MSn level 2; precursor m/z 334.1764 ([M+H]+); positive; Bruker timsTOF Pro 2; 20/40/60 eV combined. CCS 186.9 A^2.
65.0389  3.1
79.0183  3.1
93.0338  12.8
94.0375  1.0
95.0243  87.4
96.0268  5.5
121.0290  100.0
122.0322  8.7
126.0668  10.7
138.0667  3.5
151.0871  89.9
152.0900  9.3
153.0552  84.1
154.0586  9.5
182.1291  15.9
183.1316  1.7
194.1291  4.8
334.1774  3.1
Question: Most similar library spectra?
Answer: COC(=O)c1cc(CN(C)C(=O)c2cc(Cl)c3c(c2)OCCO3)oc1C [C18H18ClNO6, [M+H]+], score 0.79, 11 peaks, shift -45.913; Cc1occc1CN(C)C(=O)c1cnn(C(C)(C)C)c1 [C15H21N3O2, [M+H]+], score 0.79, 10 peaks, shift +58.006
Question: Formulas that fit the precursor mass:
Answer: C17H23N3O4 (+0.8 ppm), C14H24FN3O5 (-2.6 ppm), C11H24N7O3P (+3.9 ppm); 32 CHNOPSFCl formulas within 10 ppm
Question: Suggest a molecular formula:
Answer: C17H23N3O4
Question: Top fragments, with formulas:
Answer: 182.1291 C9H16N3O+; 153.0552 C8H9O3+; 151.0871 C8H11N2O+; 121.0290 C7H5O2+; 95.0243 C4H3N2O+
Question: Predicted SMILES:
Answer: COC(=O)c1cc(CN(C)C(=O)c2cnn(C(C)(C)C)c2)oc1C
